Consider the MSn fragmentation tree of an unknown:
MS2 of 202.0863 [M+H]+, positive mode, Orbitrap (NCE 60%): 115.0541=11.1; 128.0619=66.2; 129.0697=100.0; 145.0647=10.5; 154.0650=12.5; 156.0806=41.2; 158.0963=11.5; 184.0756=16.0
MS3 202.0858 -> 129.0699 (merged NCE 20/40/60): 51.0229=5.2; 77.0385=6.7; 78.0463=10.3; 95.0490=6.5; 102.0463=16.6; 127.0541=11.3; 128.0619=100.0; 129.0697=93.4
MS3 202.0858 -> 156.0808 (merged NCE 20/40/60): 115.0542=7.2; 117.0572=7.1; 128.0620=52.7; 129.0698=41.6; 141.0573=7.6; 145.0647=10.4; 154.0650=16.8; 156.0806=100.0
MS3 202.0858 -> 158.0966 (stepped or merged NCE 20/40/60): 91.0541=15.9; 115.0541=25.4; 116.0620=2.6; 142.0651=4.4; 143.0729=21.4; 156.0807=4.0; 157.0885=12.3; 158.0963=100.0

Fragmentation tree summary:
C12H12NO2+ -(CH2O2)-> C11H10N+
C12H12NO2+ -(CO2)-> C11H12N+
Q: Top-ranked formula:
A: C12H11NO2
Q: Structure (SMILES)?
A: Cc1nc2ccccc2c(C)c1C(=O)O
Q: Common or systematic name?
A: 2,4-dimethylquinoline-3-carboxylic Acid
